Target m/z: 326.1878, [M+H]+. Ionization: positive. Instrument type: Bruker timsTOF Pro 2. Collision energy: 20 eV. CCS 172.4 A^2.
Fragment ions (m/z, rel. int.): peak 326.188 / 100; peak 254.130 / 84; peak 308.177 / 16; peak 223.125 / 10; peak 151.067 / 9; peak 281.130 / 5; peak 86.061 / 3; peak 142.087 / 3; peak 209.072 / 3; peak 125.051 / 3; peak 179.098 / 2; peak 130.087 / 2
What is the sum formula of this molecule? C16H24FN3O3. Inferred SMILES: CN(C)C(=O)COCC1CN(c2ccc(F)cn2)CC(C)(C)O1.
